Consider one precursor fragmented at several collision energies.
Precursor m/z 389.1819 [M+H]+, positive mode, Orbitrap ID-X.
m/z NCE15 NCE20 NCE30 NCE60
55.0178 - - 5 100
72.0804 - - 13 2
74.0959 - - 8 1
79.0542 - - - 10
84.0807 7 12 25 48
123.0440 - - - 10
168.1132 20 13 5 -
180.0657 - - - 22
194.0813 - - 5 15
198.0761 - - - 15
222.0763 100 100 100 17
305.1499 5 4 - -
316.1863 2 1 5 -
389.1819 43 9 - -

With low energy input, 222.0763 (C11H12NO4+) is the prominent product ion; with high energy input, 55.0178 (C3H3O+) is.
1. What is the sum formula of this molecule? C19H24N4O5
2. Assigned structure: Cc1noc(C2CCCCN2C(=O)CCN2C(=O)C3C4CCC(O4)C3C2=O)n1
